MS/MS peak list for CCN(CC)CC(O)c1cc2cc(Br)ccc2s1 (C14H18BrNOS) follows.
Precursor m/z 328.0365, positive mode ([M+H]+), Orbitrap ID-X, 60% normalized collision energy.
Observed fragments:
56.0494 (134, C3H6N+), 58.0650 (59, C3H8N+), 80.0493 (50, C5H6N+), 81.0571 (96, C5H7N+), 86.0963 (427, C5H12N+), 94.0649 (36), 147.0264 (41, C9H7S+), 148.0342 (91, C9H8S+), 160.0341 (999, C10H8S+), 161.0419 (60, C10H9S+), 186.0372 (53), 187.0452 (123), 216.0844 (58, C13H14NS+), 224.9371 (141, C9H6BrS+), 237.9450 (45, C10H7BrS+), 238.9528 (142, C10H8BrS+), 252.9564 (45, C10H8BrNS+), 265.9639 (243, C11H9BrNS+), 279.9796 (45, C12H11BrNS+), 280.9874 (126, C12H12BrNS+)
